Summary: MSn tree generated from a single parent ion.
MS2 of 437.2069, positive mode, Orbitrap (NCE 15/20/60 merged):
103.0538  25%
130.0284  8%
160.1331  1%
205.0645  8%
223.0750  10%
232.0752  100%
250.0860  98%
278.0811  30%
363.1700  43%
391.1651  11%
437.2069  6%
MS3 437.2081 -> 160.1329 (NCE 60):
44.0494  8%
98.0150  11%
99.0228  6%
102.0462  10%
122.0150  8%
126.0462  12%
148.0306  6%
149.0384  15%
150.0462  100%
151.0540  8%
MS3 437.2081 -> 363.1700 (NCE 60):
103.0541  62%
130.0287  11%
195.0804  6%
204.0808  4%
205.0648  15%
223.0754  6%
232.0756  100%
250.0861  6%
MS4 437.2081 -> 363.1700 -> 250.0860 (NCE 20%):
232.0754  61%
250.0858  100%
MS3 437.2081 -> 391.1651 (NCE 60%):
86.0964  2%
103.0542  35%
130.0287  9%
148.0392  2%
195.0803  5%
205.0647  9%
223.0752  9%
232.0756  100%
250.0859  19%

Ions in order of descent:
C25H29N2O5+ -(C17H11NO3)-> C8H18NO2+
C25H29N2O5+ -(C3H6O2)-> C22H23N2O3+ -(C6H11NO)-> C16H12NO2+
C25H29N2O5+ -(C2H6O)-> C23H23N2O4+
Adduct	[M+H]+
Formula	C25H28N2O5
Smiles	CCOC(=O)C(CC(C)C)NC(=O)C(Cc1ccccc1)N1C(=O)c2ccccc2C1=O
